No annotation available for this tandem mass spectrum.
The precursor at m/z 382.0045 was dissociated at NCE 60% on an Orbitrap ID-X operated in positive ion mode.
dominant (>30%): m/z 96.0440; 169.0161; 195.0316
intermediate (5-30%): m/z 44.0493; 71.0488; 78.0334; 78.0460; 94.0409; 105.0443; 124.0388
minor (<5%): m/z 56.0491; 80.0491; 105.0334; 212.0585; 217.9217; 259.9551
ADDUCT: [M+H]+
FORMULA: C14H12IN3O2
SMILES: N(N=Cc1ccc(OC)c(I)c1)C(=O)c1ccccn1
